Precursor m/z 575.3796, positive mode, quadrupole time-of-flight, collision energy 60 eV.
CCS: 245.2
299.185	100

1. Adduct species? [2M+Na]+
2. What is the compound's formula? C15H24N4O
3. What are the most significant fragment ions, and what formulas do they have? 299.185 C15H24N4NaO+
